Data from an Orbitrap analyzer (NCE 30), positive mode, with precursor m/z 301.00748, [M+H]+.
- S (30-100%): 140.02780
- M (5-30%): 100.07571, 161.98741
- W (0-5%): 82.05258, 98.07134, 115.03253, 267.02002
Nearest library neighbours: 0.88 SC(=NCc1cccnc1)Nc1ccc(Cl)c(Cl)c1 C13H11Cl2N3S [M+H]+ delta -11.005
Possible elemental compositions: C11H10Cl2N4S (-0.4 ppm), C12H7F2O5P (+1.0 ppm), C11H9ClF4OS (+1.1 ppm), C8H4F4N2O6 (-1.2 ppm), C9H14ClO5PS (+4.6 ppm); 38 CHNOPSFCl formulas within 5 ppm
Which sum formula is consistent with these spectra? C11H10Cl2N4S
Which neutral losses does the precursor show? H2S (hydrogen sulfide) to 267.02002
Compound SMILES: Cc1cc2n(n1)SC(Nc1cc(Cl)ccc1Cl)N2
